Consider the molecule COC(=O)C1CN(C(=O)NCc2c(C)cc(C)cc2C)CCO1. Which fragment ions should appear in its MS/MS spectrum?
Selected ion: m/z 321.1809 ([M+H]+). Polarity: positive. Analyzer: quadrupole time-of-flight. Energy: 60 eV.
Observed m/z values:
133.1017 100 C10H13+
121.0655 17
118.0779 17 C9H10+
112.0396 28 C5H6NO2+
105.0705 47 C8H9+
91.0548 29 C7H7+
86.0603 25 C4H8NO+
84.0445 44 C4H6NO+
Collision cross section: 175.2
